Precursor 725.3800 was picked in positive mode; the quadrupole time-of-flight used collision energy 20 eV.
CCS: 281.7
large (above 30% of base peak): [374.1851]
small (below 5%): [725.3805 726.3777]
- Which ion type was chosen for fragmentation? [2M+Na]+
- Formula: C21H25N3O2
